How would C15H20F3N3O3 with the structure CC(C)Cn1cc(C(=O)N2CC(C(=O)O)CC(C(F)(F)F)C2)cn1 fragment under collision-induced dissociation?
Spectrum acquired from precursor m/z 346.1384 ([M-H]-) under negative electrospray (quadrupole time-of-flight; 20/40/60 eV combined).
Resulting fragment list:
- major (above 30% of base peak): 178.099 302.149 346.139
- moderate (5-30%): 83.031 123.043 198.105
- minor (below 5%): 121.029 121.078 148.088 166.098 199.074 242.130
Ion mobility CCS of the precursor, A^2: 177.5
